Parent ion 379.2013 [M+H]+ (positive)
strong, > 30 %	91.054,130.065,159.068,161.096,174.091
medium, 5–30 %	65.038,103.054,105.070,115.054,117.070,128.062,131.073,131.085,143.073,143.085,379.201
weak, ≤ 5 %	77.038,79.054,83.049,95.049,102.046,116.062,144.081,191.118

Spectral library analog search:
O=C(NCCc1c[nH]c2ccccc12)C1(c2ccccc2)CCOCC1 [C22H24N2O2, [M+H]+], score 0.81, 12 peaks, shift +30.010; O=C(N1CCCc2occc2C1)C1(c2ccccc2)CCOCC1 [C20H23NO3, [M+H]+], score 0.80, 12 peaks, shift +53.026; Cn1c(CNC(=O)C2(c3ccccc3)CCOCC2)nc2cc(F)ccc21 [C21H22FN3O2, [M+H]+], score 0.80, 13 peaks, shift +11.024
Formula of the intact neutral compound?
C23H26N2O3
Formula, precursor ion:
C23H27N2O3+
Identify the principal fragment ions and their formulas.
174.091 C11H12NO+, 161.096 C11H13O+, 159.068 C10H9NO+, 130.065 C9H8N+, 91.054 C7H7+
Predicted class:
Organoheterocyclic compounds > Indoles and derivatives > Indoles
Molecular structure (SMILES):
COc1ccc2[nH]cc(CCNC(=O)C3(c4ccccc4)CCOCC3)c2c1
What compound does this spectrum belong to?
N-[2-(5-methoxy-1H-indol-3-yl)ethyl]-4-phenyltetrahydro-2H-pyran-4-carboxamide
Which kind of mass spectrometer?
Orbitrap ID-X, MSn scans merged into one pseudo-MS2
Collision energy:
merged NCE 20/30/40/60
